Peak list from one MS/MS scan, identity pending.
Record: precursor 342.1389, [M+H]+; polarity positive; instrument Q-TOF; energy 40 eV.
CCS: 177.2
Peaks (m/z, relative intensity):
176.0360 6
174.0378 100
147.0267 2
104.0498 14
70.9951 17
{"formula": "C17H19N5OS", "groups": "tertiary amine; benzene ring; morpholine; thiazole", "name": "4-[(2-phenyl-1,3-thiazol-4-yl)methyl]-2-[(1H-1,2,4-triazol-1-yl)methyl]morpholine", "smiles": "c1ccc(-c2nc(CN3CCOC(Cn4cncn4)C3)cs2)cc1"}
